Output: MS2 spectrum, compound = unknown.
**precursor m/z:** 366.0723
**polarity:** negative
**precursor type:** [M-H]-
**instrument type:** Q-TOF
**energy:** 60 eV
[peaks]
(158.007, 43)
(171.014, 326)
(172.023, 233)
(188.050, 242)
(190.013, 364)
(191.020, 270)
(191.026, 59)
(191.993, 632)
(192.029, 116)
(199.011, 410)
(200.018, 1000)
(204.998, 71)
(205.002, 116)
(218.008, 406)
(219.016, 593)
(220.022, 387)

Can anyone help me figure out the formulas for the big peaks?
219.016 C11H6FNOS-, 218.008 C11H5FNOS-, 205.002 C10H4FNOS-, 192.029 C10H7FNS-, 190.013 C10H5FNS-, 172.023 C10H6NS-, 171.014 C10H5NS-, 158.007 C9H4NS-
Molecular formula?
C19H14FN3O2S
Q: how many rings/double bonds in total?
14
Present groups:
amide; lactam; benzene ring; thiazole; aryl fluoride
Structure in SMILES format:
NC(=O)c1cccc(-c2nc(-c3cc4c(cc3F)NC(=O)CC4)cs2)c1
